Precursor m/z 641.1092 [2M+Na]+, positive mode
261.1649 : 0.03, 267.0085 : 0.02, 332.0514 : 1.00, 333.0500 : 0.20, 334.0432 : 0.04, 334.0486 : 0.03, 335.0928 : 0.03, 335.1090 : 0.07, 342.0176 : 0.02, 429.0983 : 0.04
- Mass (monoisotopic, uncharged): 309.0606
- Based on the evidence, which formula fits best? C13H15N3O2S2
- Unsaturation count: 8
- Which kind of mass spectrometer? Bruker timsTOF Pro 2
- Collision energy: 40 eV
- Collision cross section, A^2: 234.3
